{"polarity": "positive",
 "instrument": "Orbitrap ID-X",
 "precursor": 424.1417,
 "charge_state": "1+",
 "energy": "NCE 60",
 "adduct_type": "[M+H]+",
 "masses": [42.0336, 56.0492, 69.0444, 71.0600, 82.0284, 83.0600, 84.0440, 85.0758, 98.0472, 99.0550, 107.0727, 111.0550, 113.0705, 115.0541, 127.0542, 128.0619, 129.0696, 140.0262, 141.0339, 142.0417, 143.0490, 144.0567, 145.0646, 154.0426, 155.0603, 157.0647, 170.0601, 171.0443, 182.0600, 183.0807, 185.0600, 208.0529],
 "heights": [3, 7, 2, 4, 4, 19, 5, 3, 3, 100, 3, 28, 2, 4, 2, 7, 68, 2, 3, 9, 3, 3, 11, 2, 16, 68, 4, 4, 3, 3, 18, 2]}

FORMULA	C23H22ClN3O3
SMILES	CC(CC(=O)Nc1cccc(Cl)c1C)=NNC(=O)COc1ccc2ccccc2c1
